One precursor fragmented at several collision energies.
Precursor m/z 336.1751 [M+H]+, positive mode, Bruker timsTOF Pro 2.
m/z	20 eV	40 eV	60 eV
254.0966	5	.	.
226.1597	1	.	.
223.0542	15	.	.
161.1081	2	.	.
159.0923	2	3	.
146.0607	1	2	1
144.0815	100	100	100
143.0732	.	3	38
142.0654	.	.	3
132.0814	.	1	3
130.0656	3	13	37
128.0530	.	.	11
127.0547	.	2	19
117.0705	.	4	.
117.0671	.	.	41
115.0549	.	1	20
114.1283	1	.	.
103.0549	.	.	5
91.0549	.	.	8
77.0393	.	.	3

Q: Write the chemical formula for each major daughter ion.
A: 223.0542 C10H11N2O2S+; 144.0815 C10H10N+; 143.0732 C10H9N+; 130.0656 C9H8N+; 128.0530 C6H10NS+; 127.0547 C10H7+; 115.0549 C9H7+
Q: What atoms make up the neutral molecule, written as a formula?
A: C17H25N3O2S
Q: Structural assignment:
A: CN(C1CCCCC1)S(=O)(=O)NCCc1c[nH]c2ccccc12
